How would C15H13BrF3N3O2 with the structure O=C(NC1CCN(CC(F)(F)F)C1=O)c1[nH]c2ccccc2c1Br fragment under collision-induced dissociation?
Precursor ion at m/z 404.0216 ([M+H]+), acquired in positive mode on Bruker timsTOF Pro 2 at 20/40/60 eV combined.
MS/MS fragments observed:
30-100% at m/z 193.9604 [C8H5BrN+], 221.9553 [C9H5BrNO+].
5-30% at m/z 166.9495, 209.0539 [C7H8F3N2O2+], 404.0228 [C15H14BrF3N3O2+].
0-5% at m/z 115.0422 [C8H5N+], 117.0582 [C5H8FNO+], 181.0587 [C6H8F3N2O+], 195.9762.
